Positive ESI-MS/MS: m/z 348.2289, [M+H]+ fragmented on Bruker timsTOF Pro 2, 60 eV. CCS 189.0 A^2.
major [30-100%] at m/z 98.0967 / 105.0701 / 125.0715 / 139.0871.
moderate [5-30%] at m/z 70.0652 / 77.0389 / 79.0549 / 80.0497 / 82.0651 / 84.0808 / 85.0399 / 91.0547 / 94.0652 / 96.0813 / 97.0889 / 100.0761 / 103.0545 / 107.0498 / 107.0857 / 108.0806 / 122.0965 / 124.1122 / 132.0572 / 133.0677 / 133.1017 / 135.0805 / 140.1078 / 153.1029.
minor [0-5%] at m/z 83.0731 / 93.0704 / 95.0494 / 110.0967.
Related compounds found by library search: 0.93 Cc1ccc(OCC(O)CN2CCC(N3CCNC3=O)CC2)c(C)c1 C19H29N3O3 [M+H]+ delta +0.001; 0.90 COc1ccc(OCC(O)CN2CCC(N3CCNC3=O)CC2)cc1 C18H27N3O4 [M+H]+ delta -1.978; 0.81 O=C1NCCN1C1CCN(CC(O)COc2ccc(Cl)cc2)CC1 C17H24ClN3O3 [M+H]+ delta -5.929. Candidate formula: C19H29N3O3. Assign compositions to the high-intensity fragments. 139.0871 C7H11N2O+, 125.0715 C6H9N2O+, 105.0701 C8H9+, 100.0761 C5H10NO+, 98.0967 C6H12N+, 96.0813 C6H10N+, 82.0651 C5H8N+, 79.0549 C6H7+. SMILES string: CCc1ccc(OCC(O)CN2CCC(N3CCNC3=O)CC2)cc1.
